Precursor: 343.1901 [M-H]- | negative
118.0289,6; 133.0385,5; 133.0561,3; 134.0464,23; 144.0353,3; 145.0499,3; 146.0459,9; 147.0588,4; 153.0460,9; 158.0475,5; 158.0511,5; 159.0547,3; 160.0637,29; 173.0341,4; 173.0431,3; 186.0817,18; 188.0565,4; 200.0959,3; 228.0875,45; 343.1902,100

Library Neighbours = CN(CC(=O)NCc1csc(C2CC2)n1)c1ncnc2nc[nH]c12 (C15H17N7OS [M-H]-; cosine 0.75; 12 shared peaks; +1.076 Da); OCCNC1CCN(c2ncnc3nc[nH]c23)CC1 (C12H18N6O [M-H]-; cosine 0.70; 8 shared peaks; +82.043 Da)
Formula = C17H24N6O2
Fragments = 186.0817 C9H8N5-; 160.0637 C7H6N5-
Smiles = CC1CN(C(=O)C2CCN(c3ncnc4nc[nH]c34)CC2)CC(C)O1
Instrument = Bruker timsTOF Pro 2
Collision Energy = 40 eV
Ccs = 181.3
